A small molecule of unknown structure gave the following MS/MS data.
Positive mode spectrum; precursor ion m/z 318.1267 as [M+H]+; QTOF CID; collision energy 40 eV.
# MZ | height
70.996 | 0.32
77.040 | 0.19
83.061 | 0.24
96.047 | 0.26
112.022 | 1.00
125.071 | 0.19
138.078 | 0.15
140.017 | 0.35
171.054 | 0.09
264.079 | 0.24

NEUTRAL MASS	317.1198
PRECURSOR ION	C16H20N3O2S+
FRAGMENTS	264.079 C12H14N3O2S+; 140.017 C6H6NOS+; 112.022 C5H6NS+
FORMULA	C16H19N3O2S
SMILES	Cc1nc(CC(=O)NCc2ccnc(OCC3CC3)c2)cs1
